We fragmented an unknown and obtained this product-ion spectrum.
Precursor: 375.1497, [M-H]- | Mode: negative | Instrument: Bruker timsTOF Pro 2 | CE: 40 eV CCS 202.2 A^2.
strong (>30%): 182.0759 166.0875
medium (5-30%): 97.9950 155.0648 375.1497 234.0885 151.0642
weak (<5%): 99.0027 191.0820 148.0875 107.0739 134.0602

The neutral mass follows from [M-H]- as 375.1497 + 1.0073 = 376.1570 Da.
Mass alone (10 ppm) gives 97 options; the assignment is C18H24N4O3S, error +0.2 ppm, RDBE 9.
Fragment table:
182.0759 C8H12N3S-, loss of C10H11NO3
166.0875 C9H12NO2-, loss of C9H11N3OS
155.0648 C7H11N2S-, loss of C11H12N2O3
99.0027 C3H3N2S-, loss of C15H20N2O3
97.9950 C3H2N2S-, loss of C15H21N2O3
Our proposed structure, CCc1[nH]c(C(=O)Nc2ncc(C3CCNCC3)s2)c(C)c1C(=O)OC, matches the formula C18H24N4O3S.
